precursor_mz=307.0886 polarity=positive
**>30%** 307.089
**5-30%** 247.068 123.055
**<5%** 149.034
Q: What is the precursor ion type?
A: [M+H]+
Q: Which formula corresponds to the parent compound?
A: C15H12F2N2O3
Q: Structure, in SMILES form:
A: OC(=O)CC(NC(=O)c1ccncc1)c1ccc(F)cc1F
Q: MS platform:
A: Orbitrap ID-X
Q: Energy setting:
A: NCE 20
